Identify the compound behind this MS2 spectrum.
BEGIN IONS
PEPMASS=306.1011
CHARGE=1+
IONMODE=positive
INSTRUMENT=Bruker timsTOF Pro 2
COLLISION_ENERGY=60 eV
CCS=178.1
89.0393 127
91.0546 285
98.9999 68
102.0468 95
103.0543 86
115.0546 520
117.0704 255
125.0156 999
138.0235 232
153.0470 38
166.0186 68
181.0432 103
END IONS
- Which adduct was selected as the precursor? [M+H]+
- Predicted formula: C15H16ClN3O2
- Structure, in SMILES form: Cc1cc(NC(=O)c2ccc(C(C)C)c(Cl)c2)nc(=O)[nH]1
